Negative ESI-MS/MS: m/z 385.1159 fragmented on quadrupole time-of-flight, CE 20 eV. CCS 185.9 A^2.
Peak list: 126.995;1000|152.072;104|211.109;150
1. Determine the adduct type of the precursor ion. [M+HCOO]-
2. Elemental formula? C16H21ClN2O4
3. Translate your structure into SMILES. NC(=O)CC1(O)CCCN(C(=O)CCOc2ccccc2Cl)C1
